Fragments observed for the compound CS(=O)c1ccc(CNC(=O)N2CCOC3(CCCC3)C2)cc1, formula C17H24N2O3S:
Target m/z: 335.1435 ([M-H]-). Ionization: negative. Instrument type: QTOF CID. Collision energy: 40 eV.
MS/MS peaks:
Large, 30-100%: 83.051 [C5H7O-], 150.001 [C7H4NOS-], 179.006 [C8H5NO2S-]
Medium, 5-30%: 118.029, 152.017 [C7H6NOS-], 179.041 [C9H9NOS-]
Small, 0-5%: 140.106 [C8H14NO-], 218.068, 287.140
CCS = 187.8
